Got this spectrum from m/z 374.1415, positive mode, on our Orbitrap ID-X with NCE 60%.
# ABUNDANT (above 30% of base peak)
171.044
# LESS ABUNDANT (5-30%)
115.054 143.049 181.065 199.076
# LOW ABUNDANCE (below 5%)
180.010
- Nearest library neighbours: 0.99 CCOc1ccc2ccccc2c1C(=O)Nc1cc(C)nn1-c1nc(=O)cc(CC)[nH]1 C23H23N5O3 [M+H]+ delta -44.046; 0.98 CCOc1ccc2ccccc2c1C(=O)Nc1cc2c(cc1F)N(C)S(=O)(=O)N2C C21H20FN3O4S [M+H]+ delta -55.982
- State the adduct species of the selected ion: [M+H]+
- Neutral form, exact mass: 373.1348
- From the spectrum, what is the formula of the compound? C20H23NO4S
- Which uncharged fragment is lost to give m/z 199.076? C7H13NO2S
- Suggested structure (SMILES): CCOc1ccc2ccccc2c1C(=O)N1CCC(SCC(=O)OC)C1
